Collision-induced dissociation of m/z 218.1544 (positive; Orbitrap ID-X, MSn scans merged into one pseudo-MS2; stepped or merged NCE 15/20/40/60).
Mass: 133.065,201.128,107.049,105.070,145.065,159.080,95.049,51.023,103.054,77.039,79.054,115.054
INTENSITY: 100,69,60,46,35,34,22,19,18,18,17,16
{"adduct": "[M+H-H2O]+", "neutral_mass": "235.1572", "formula": "C14H21NO2", "fragments": "201.128 C14H17O+, 159.080 C11H11O+, 145.065 C10H9O+, 133.065 C9H9O+, 107.049 C7H7O+, 105.070 C8H9+, 95.049 C6H7O+, 51.023 C4H3+", "neutral_losses": "H3N (ammonia) to 201.128", "diagnostic_ions": "77.039 = phenyl", "rdbe": "5", "groups": "phenol, alcohol, primary amine, benzene ring", "smiles": "c1cc(C(CN)C2(O)CCCCC2)ccc1O"}
